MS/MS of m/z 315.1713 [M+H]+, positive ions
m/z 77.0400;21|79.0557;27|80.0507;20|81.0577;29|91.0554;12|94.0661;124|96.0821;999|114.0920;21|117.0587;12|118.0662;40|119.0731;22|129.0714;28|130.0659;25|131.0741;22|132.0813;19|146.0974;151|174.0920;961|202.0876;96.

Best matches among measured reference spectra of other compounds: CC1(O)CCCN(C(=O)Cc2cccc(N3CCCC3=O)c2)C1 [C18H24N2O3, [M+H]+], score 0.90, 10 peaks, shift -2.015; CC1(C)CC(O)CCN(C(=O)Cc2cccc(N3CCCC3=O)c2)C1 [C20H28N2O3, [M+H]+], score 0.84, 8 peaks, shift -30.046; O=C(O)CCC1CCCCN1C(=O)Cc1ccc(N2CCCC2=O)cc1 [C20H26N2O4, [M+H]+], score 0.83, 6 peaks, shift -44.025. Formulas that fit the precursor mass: C12H28Cl2N4O (0.0 ppm), C9H24FN6O3P (+2.8 ppm), C18H22N2O3 (+3.1 ppm); 36 CHNOPSFCl formulas within 10 ppm. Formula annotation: C18H22N2O3. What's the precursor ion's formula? C18H23N2O3+. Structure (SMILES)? OC1CN(C(=O)Cc2cccc(N3CCCC3=O)c2)CC12CC2. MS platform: Bruker timsTOF Pro 2. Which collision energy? 40 eV. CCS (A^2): 177.7.
